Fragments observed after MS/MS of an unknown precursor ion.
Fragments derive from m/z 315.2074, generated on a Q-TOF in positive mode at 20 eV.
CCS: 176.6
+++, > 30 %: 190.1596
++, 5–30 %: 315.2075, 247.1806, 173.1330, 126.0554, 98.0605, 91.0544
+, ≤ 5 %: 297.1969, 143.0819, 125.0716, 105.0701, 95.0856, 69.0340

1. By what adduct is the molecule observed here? [M+H]+
2. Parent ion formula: C19H27N2O2+
3. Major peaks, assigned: 190.1596 C13H20N+; 173.1330 C13H17+; 126.0554 C6H8NO2+; 98.0605 C5H8NO+; 91.0544 C7H7+
4. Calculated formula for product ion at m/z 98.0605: C5H8NO+
5. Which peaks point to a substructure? 91.0544 = benzyl/tropylium
6. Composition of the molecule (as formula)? C19H26N2O2
7. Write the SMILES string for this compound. O=C(CNC(=O)C1CC1)NC1CCCCC1Cc1ccccc1
